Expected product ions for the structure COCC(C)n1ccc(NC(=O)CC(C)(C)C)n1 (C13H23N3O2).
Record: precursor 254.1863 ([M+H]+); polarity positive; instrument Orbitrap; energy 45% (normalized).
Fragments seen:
# ProductMz  I(rel)
41.038  11.7
45.033  53.3
55.054  5.9
57.070  17.1
73.064  100.0
81.069  16.5
84.055  93.8
108.055  21.2
123.024  5.4
124.086  23.1
126.066  5.4
137.070  5.7
139.019  12.7
148.086  7.6
156.113  10.8
164.118  7.1
180.113  35.4
182.128  18.9
236.175  9.0
